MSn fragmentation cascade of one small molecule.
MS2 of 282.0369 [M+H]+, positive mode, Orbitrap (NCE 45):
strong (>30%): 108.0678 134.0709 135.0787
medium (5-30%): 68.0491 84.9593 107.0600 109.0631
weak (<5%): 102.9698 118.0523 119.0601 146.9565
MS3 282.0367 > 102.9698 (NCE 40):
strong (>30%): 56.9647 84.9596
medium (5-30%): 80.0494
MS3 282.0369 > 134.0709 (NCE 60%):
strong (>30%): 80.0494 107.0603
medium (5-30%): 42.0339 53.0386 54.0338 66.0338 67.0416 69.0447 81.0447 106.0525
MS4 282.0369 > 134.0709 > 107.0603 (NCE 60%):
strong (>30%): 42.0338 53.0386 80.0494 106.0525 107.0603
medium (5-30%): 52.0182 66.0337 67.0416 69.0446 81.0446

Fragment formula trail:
C11H12N3O2S2+ -(C4H4O2S2)-> C7H8N3+ -(CHN)-> C6H7N2+
Formula	C11H11N3O2S2
Smiles	O=S(=O)(Nc1cnc(C2CC2)nc1)c1ccsc1
